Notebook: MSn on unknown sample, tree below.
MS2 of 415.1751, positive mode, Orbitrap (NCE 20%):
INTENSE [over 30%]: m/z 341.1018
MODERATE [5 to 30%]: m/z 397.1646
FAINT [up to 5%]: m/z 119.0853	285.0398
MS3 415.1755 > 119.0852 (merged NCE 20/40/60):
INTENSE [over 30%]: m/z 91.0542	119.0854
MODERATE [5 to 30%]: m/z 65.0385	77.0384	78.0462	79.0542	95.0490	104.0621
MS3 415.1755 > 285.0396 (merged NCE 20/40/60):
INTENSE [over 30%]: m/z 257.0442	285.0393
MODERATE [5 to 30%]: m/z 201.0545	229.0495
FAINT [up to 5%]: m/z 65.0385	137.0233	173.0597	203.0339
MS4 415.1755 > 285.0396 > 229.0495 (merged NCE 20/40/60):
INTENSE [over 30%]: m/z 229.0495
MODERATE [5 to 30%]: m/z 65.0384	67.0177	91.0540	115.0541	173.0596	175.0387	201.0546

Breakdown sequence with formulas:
C23H27O7+ -(C8H18O)-> C15H9O6+ -(C2O2)-> C13H9O4+
{"adduct": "[M+H]+", "formula": "C23H26O7", "class": "Benzopyrans", "np_class": "Shikimates and Phenylpropanoids; Xanthones; Plant xanthones", "smiles": "CC(C)=CCc1c(O)cc2oc3cc(O)c(O)c(CCC(C)(C)O)c3c(=O)c2c1O", "name": "Garcinone C", "main_genus": "Garcinia"}
